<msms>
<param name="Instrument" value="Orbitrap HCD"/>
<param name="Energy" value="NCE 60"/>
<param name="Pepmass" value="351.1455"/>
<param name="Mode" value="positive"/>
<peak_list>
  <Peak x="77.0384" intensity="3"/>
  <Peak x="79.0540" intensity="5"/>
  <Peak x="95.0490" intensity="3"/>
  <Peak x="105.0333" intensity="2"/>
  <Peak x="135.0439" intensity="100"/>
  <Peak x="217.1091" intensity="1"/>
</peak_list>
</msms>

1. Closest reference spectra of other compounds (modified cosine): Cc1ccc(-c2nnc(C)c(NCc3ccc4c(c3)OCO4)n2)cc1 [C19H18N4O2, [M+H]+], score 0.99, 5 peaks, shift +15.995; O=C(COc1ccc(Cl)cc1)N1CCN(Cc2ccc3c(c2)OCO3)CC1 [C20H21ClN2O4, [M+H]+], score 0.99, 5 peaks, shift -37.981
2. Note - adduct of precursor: [M+H]+
3. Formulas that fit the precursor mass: C11H20ClFN8O2 (+0.1 ppm), C19H18N4O3 (+1.0 ppm), C16H27FO3S2 (-1.0 ppm), C12H24F2O9 (-1.8 ppm), C9H24F2N6O2S2 (+3.4 ppm); 38 CHNOPSFCl formulas within 5 ppm
4. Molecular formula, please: C19H18N4O3
5. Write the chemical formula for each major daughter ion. 135.0439 C8H7O2+, 79.0540 C6H7+
6. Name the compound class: Organoheterocyclic compounds > Diazines > Pyrimidines and pyrimidine derivatives
7. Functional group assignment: methoxy, benzene ring, pyrimidine
8. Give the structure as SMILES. COc1cccc(-c2cc(NCc3ccc4c(c3)OCO4)nc(N)n2)c1
